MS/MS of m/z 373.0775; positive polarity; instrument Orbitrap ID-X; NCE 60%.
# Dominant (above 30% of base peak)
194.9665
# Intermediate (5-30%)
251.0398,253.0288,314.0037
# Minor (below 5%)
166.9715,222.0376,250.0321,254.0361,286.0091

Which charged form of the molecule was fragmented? [M+H]+. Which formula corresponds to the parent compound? C19H17ClN2O2S. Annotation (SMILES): CC(C)NC(=O)c1cccc(NC(=O)c2sc3ccccc3c2Cl)c1. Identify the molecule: 3-chloro-N-{3-[(isopropylamino)carbonyl]phenyl}-1-benzothiophene-2-carboxamide.
